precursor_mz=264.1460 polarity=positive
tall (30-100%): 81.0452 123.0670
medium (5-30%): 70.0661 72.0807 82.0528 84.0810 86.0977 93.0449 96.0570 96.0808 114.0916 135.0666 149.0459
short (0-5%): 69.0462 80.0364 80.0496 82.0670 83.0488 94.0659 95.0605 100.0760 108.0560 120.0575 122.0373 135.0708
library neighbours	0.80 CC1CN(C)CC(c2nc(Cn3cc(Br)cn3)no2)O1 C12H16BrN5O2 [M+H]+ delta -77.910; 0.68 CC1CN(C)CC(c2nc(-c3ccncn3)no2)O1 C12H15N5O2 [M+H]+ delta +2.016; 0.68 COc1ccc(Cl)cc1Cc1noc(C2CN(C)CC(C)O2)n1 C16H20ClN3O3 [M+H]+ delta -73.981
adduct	[M+H]+
neutral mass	263.1382
formula	C12H17N5O2
precursor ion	C12H18N5O2+
groups	tertiary amine; morpholine; pyrazole
smiles	CC1CN(C)CC(c2nc(Cn3cccn3)no2)O1
instrument	Bruker timsTOF Pro 2
collision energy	60 eV
ccs	167.6
